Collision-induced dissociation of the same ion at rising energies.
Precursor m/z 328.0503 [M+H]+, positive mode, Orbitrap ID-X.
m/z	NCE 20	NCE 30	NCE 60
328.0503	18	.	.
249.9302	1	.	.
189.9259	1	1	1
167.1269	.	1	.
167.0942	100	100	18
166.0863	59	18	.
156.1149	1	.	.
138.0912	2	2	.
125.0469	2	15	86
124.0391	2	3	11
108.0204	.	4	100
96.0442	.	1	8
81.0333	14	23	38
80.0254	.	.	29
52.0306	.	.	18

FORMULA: C15H15Cl2NO3
SMILES: CC(C)NC(=O)c1ccc(COc2cc(Cl)ccc2Cl)o1
